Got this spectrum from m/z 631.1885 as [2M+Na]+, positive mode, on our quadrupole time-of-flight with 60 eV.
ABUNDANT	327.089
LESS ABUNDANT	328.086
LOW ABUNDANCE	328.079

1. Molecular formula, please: C14H16N4O2S
2. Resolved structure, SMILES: NC(=O)c1ccc(C(=O)N2CCCC2Cn2cccn2)s1
